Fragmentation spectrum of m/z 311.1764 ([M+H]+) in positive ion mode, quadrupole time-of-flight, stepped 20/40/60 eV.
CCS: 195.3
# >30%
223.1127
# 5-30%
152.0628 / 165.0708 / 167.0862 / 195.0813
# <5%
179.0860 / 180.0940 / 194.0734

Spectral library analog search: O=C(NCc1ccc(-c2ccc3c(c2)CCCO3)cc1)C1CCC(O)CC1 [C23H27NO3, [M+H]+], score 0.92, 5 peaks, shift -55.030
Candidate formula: C19H22N2O2
Proposed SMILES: CNCC(=O)NCc1ccc(-c2ccc3c(c2)CCCO3)cc1
Which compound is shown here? N-{[4-(3,4-dihydro-2H-1-benzopyran-6-yl)phenyl]methyl}-2-(methylamino)acetamide
